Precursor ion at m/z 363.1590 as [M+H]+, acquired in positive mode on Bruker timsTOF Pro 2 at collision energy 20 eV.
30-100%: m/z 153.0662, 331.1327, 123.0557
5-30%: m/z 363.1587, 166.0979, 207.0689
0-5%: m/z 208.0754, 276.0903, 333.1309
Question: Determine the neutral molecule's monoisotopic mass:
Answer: 362.1510
Question: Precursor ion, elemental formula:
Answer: C18H24ClN4O2+
Question: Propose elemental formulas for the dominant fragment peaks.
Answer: 331.1327 C17H20ClN4O+, 153.0662 C7H9N2O2+, 123.0557 C6H7N2O+
Question: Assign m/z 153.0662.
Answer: C7H9N2O2+
Question: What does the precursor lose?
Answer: CH4O (methanol) to 331.1327
Question: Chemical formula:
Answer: C18H23ClN4O2
Question: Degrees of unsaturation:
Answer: 9
Question: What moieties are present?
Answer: amide; methoxy; aniline nitrogen; benzene ring; pyrazole; aryl chloride
Question: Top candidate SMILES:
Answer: COCc1nn(C)cc1C(=O)N1CCCN(c2ccccc2Cl)CC1
